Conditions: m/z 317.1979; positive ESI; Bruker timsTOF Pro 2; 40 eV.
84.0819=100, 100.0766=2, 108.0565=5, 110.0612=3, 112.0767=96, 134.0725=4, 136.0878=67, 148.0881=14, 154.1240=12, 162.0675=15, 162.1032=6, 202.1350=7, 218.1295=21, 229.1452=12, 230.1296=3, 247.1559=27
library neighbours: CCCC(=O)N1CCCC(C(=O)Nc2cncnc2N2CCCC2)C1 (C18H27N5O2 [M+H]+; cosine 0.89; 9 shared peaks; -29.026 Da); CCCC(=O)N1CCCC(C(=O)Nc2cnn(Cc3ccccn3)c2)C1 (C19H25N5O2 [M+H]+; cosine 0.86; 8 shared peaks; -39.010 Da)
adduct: [M+H]+
formula: C17H24N4O2
groups: amide, piperidine, pyrimidine
name: 1-butanoyl-N-(2-cyclopropylpyrimidin-5-yl)piperidine-3-carboxamide
smiles: CCCC(=O)N1CCCC(C(=O)Nc2cnc(C3CC3)nc2)C1
